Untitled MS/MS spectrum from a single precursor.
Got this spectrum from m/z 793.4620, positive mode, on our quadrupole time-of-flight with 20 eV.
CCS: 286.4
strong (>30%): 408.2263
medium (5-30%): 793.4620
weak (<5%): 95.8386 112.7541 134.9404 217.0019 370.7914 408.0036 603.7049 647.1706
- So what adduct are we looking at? [2M+Na]+
- Formula: C22H31N3O3
- 2D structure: c1(N2CC(C(=O)N3CCC(C)(N4CCCC4)CC3)CC2=O)ccccc1OC
